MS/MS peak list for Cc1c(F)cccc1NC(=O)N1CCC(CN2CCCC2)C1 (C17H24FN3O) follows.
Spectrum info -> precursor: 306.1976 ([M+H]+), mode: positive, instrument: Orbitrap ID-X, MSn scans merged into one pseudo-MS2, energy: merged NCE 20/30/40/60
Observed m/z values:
m/z (Th) | rel_int | annotation
84.0806 | 1.00 | C5H10N+
181.1335 | 0.87 | C10H17N2O+
306.1975 | 0.41 | C17H25FN3O+
155.1541 | 0.13 | C9H19N2+
55.0541 | 0.07 | C4H7+
42.0338 | 0.07 | C2H4N+
70.0650 | 0.05 | C4H8N+
56.0493 | 0.04 | C3H6N+
69.0697 | 0.04 | C5H9+
112.0755 | 0.03 | C6H10NO+
